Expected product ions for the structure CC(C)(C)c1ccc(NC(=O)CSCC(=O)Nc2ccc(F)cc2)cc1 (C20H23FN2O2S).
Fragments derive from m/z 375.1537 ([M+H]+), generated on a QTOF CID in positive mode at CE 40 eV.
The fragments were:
+++ 30-100%: m/z 124.056 / 162.128
++ 5-30%: m/z 106.065 / 138.038 / 150.128 / 180.048 / 198.039
+ 0-5%: m/z 156.028 / 236.110
